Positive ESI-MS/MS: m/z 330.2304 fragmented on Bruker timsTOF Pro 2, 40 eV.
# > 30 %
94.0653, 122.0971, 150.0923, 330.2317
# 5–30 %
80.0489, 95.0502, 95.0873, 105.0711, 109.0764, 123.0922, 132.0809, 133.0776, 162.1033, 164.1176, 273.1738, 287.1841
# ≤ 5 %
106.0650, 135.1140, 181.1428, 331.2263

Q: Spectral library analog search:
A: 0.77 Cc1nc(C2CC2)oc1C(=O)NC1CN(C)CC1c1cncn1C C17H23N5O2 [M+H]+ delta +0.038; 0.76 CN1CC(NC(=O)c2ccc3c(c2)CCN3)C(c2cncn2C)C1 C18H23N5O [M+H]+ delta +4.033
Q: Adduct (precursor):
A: [M+H]+
Q: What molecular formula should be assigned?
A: C18H27N5O
Q: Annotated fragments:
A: 150.0923 C9H12NO+, 122.0971 C8H12N+, 94.0653 C6H8N+
Q: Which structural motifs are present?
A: amide; secondary amine; tertiary amine; piperidine; pyrrolidine; imidazole
Q: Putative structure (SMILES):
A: CN1CC(NC(=O)C23CC4CCC(N4)C2C3)C(c2cncn2C)C1
